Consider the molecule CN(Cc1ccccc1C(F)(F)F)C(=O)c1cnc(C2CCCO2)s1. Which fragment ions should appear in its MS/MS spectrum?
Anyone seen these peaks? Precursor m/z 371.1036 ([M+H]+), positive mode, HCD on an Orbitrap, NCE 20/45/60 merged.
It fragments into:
71.0490 76 C4H7O+
80.0494 58
97.0106 60
109.0448 80 C7H6F+
110.0600 81
124.0215 66 C6H6NS+
135.0441 55
136.0215 173 C7H6NS+
137.0293 268 C7H7NS+
138.0008 98 C6H4NOS+
138.0371 95 C7H8NS+
150.0713 362 C9H9FN+
154.0320 151 C7H8NOS+
159.0415 999 C8H6F3+
164.0164 55 C8H6NOS+
166.0322 79 C8H8NOS+
182.0271 70 C8H8NO2S+
240.0632 158
353.0927 174 C17H16F3N2OS+
371.1035 975 C17H18F3N2O2S+
